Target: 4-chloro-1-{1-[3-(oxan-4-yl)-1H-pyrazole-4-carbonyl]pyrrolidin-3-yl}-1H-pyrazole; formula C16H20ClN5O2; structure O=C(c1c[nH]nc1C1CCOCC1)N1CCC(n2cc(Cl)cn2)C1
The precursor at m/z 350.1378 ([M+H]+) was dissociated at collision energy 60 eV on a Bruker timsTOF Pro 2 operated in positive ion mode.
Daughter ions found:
#m/z,相対強度
70.0653,46
77.0387,36
79.0546,44
80.0497,42
81.0449,23
106.0655,88
107.0609,39
109.0400,35
116.0500,27
118.0531,50
131.0614,14
132.0692,19
133.0763,100
135.0557,32
161.0724,14
172.0644,21
